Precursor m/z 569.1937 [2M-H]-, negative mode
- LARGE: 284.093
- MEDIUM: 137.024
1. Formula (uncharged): C16H15NO4
2. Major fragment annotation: 284.093 C16H14NO4-, 137.024 C7H5O3-
3. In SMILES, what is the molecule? c1(O)cccc(C(=O)OC(C)C(=O)Nc2ccccc2)c1
4. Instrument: Bruker timsTOF Pro 2
5. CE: 20 eV
6. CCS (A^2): 233.6
